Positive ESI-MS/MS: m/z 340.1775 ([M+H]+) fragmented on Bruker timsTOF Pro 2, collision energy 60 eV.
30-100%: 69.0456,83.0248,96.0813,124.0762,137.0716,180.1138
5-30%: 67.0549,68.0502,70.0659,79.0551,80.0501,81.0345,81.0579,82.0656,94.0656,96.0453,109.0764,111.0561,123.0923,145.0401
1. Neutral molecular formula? C18H21N5O2
2. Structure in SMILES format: Cc1noc(C2CCCN(CCC(=O)Nc3ccccc3C#N)C2)n1
